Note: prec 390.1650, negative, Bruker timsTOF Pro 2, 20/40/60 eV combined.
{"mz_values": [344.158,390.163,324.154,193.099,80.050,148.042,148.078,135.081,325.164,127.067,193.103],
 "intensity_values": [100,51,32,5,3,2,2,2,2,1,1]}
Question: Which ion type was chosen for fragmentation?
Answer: [M+HCOO]-
Question: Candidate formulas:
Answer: C16H22F3N3O2 (+1.1 ppm), C15H27ClF3NO2 (-4.2 ppm), C13H23N5O6 (+5.7 ppm), C13H26F3N3O2S (-8.6 ppm); 47 CHNOPSFCl formulas within 10 ppm
Question: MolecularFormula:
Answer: C16H22F3N3O2
Question: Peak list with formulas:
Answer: 344.158 C16H21F3N3O2-; 193.099 C10H13N2O2-
Question: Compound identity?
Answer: 1-[(3-ethoxyphenyl)methyl]-3-[1-(2,2,2-trifluoroethyl)pyrrolidin-3-yl]urea
Question: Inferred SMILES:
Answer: CCOc1cccc(CNC(=O)NC2CCN(CC(F)(F)F)C2)c1
